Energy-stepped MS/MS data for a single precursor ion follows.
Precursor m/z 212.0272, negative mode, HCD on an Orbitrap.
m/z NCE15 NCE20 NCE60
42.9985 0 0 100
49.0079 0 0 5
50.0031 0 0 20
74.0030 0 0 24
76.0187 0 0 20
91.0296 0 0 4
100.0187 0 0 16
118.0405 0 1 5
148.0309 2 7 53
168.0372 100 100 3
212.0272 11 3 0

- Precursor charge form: [M-H]-
- Best-fit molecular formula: C8H5F2N3O2
- What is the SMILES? O=C(O)c1ccc2nnc(C(F)F)n2c1
- Can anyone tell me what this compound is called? 3-(difluoromethyl)-[1,2,4]triazolo[4,3-a]pyridine-6-carboxylic acid
